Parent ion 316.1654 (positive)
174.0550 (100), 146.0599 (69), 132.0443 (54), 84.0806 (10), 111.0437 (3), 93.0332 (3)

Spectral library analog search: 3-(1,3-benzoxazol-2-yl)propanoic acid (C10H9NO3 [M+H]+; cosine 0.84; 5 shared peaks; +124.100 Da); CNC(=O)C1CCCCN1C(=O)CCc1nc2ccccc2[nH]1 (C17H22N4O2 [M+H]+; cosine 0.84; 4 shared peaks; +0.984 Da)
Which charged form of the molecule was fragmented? [M+H]+
Possible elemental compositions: C17H21N3O3 (-0.5 ppm), C8H23FN7O3P (-0.9 ppm), C9H25N5O5S (+1.5 ppm), C10H27ClN5O2P (-3.1 ppm); 16 CHNOPSFCl formulas within 5 ppm
Elemental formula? C17H21N3O3
Give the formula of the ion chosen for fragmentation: C17H22N3O3+
Annotate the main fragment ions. 174.0550 C10H8NO2+, 146.0599 C9H8NO+, 132.0443 C8H6NO+, 84.0806 C5H10N+
Which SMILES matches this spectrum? CNC(=O)C1CCCCN1C(=O)CCc1nc2ccccc2o1
Instrument: Orbitrap ID-X
Energy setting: NCE 60
